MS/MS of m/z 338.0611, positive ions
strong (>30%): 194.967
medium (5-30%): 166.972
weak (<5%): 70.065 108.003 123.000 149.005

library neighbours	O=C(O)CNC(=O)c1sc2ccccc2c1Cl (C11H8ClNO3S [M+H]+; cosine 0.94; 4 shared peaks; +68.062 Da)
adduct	[M+H]+
candidate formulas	C16H16ClNO3S (-0.4 ppm), C9H7F4N7O3 (-2.5 ppm), C16H14Cl2FN3 (-3.1 ppm), C10H11F3N5O3P (-4.0 ppm); 46 CHNOPSFCl formulas within 5 ppm
formula	C16H16ClNO3S
fragments	194.967 C9H4ClOS+; 166.972 C8H4ClS+
smiles	CCOC(=O)C1CCCN1C(=O)c1sc2ccccc2c1Cl
instrument	Orbitrap ID-X
collision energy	NCE 60
